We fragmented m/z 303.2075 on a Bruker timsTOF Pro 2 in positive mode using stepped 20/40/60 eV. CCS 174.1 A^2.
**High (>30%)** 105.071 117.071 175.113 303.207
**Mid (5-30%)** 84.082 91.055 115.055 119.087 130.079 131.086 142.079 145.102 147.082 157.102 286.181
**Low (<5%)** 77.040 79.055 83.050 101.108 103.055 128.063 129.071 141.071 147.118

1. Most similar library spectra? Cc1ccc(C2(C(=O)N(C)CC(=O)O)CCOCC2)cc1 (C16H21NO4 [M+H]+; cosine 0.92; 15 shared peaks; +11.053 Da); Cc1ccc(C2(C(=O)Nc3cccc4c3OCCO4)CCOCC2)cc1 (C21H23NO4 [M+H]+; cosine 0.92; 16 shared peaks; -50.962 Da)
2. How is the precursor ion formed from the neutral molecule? [M+H]+
3. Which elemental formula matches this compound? C18H26N2O2
4. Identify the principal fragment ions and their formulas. 286.181 C18H24NO2+; 175.113 C12H15O+; 157.102 C12H13+; 145.102 C11H13+; 131.086 C10H11+; 119.087 C9H11+; 117.071 C9H9+; 105.071 C8H9+
5. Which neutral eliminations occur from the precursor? H3N (ammonia) to 286.181
6. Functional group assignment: amide, primary amine, benzene ring, piperidine
7. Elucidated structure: Cc1ccc(C2(C(=O)N3CCCC(N)C3)CCOCC2)cc1
8. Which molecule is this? 1-[4-(4-methylphenyl)oxane-4-carbonyl]piperidin-3-amine
